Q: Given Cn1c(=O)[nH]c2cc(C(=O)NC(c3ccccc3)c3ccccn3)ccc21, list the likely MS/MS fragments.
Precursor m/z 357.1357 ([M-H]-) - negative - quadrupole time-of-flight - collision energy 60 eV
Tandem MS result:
strong (>30%): 146.049
medium (5-30%): 131.025 132.033 157.029 172.052
weak (<5%): 160.028
CCS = 200.9
